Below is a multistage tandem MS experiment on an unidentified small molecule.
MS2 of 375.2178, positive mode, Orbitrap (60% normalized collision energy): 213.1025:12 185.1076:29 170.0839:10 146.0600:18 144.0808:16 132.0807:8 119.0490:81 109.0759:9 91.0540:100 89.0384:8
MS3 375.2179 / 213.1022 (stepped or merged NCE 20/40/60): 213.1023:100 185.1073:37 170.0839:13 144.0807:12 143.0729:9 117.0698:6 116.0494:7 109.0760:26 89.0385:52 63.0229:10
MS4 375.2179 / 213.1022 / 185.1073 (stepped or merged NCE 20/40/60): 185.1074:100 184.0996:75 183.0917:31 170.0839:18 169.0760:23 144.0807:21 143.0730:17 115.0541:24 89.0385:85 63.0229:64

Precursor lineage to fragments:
C23H27N4O+, minus C10H14N2 gives C13H13N2O+, minus CO gives C12H13N2+
How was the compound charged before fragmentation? [M+H]+. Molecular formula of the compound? C23H26N4O. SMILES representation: Cc1cc(C)n(Cc2cccc(C(=O)N3CC(N)C(c4ccccc4)C3)c2)n1.
